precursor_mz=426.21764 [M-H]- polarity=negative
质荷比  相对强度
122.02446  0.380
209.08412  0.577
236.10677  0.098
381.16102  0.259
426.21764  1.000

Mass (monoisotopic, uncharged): 427.2260
Formula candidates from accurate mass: C27H29N3O2 (-2.5 ppm), C15H26F5N9 (+4.2 ppm), C22H32F3N3S (-4.7 ppm); 44 CHNOPSFCl formulas within 5 ppm
Anyone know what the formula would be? C27H29N3O2
NEUTRAL_LOSSES: C2H7N (dimethylamine or ethylamine) to 381.16102
So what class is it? Anilides
What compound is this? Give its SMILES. Cc1ccccc1C(=O)Nc1ccc(C(=O)N2CCCC(N(C)C)c3ccccc32)cc1
Molecule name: Mozavaptan
MS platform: Orbitrap ID-X
CE: merged NCE 20/45/60
